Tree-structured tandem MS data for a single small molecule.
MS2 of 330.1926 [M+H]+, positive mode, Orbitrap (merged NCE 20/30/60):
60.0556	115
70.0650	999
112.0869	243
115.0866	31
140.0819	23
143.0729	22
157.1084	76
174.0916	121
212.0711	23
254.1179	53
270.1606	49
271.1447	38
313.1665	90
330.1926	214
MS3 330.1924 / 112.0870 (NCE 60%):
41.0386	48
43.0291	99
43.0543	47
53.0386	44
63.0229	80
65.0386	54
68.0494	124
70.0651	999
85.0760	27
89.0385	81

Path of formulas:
C17H24N5O2+, minus C12H14N2O2 gives C5H10N3+
1. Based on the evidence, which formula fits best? C17H23N5O2
2. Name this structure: H-Arg-4MbetaNA
3. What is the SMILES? NC(N)=NCCCC(N)C(=O)Nc1cc(OC)c2ccccc2c1
